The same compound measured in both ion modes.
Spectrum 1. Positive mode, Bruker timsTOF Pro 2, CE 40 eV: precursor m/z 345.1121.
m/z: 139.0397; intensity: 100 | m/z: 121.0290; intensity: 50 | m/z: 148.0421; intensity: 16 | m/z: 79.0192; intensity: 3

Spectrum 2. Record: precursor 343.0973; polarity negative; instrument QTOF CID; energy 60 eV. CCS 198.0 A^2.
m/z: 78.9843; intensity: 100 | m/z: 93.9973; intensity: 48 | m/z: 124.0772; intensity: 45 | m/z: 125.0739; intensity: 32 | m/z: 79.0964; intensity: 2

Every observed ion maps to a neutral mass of 344.1048 from 345.1121 as [M+H]+, 344.1046 from 343.0973 as [M-H]-.
FORMULA	C14H20N2O6S
FRAGMENTS	from the [M-H]- precursor, 124.0772 C7H10NO-; 93.9973 CH4NO2S-; 78.9843 CH3O2S-
SMILES	Cc1oc(CN(C)C(=O)C2CCCN2S(C)(=O)=O)cc1C(=O)O
